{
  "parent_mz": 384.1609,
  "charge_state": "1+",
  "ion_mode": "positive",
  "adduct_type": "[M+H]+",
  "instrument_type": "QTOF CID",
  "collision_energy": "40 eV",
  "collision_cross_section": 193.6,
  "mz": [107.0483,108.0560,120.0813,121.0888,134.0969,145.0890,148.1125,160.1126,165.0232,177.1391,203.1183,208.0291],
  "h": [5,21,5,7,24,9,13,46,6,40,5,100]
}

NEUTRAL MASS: 383.1528
PRECURSOR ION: C18H22N7OS+
FRAGMENTS: 208.0291 C7H6N5OS+, 177.1391 C11H17N2+, 160.1126 C11H14N+
FORMULA: C18H21N7OS
RDBE: 12
GROUPS: aniline nitrogen, urea, benzene ring, pyrazole
SMILES: Cc1[nH]ncc1-c1nnc(NC(=O)N2Cc3ccccc3N(C)CC2C)s1
